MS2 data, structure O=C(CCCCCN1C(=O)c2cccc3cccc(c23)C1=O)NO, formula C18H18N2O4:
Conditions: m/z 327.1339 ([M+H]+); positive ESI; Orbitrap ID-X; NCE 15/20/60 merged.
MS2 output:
96.0808 18 C6H10N+
180.0447 78 C12H6NO+
198.0551 33 C12H8NO2+
210.0555 23 C13H8NO2+
228.0660 15
266.1176 13 C17H16NO2+
276.1021 13 C18H14NO2+
294.1126 100 C18H16NO3+
